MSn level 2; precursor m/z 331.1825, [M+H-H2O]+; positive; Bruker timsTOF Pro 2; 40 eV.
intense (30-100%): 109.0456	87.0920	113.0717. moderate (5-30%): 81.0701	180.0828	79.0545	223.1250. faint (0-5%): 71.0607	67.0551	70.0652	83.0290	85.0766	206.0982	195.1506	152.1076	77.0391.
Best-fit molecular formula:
C19H25FN2O3
SMILES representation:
O=C(Cc1ccc(F)cc1)N1CCN(C(=O)CC2(O)CCCC2)CC1
What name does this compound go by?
1-{4-[2-(4-fluorophenyl)acetyl]piperazin-1-yl}-2-(1-hydroxycyclopentyl)ethan-1-one
